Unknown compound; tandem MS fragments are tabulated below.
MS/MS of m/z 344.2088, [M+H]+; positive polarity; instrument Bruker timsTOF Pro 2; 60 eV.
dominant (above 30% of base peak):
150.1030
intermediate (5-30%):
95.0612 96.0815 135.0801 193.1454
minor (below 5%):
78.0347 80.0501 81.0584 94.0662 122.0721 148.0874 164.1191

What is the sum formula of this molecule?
C18H25N5O2
Which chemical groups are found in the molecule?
amide; methoxy; tertiary amine; benzene ring; piperidine
Annotated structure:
CCc1nc(C2CCN(CC(=O)Nc3ccc(OC)cc3)CC2)n[nH]1
